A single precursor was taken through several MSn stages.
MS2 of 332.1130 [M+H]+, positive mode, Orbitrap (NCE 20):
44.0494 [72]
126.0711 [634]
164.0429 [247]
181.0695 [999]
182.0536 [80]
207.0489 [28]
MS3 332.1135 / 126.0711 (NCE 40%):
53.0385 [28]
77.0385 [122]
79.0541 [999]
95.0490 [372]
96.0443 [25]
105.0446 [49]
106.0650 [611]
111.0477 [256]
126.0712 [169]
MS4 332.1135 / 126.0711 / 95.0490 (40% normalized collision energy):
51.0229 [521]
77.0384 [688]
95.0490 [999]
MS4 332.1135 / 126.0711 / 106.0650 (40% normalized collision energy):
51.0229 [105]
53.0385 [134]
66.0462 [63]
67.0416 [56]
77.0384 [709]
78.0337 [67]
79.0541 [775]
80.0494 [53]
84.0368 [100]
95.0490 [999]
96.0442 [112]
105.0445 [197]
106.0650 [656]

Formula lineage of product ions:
C13H14F4N5O+, minus C6H5F3N4O gives C7H9FN+, minus FH gives C7H8N+
What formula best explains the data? C13H13F4N5O. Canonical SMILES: Cc1cccc(NC(=O)NC(C)c2nc(C(F)(F)F)n[nH]2)c1F.
